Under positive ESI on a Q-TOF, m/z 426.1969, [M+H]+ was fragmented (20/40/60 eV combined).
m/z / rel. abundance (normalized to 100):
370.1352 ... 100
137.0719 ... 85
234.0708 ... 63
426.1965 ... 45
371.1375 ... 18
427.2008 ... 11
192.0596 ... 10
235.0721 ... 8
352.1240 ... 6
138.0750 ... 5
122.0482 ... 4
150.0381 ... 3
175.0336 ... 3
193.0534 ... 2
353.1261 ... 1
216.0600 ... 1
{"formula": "C22H27N5O2S", "smiles": "O=C(C)Nc1ccc(-c2csc(NC(=O)c3cc(C(C)C)n(C(C)(C)C)n3)n2)cc1"}
